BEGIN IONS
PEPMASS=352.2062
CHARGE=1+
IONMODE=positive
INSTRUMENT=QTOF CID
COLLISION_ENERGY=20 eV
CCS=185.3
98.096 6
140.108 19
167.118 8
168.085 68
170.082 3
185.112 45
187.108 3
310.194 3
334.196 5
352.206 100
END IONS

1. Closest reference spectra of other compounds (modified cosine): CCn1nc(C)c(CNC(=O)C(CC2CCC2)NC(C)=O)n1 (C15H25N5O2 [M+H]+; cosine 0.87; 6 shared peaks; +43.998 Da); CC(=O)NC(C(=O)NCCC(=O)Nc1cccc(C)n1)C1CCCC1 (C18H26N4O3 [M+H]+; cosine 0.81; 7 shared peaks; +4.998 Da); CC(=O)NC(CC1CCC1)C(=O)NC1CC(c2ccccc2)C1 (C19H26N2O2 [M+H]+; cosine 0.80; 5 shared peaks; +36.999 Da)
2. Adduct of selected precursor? [M+H]+
3. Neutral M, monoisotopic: 351.1980
4. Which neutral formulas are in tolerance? C11H29N9S2 (+0.5 ppm), C26H25N (+0.6 ppm), C16H34NO3PS (-2.2 ppm), C18H29N3O2S (+2.5 ppm), C15H25N7O3 (-8.4 ppm); 31 CHNOPSFCl formulas within 10 ppm
5. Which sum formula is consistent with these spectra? C18H29N3O2S
6. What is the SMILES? CC(=O)NC(CC1CCC1)C(=O)NC(C)c1nc(C(C)(C)C)cs1
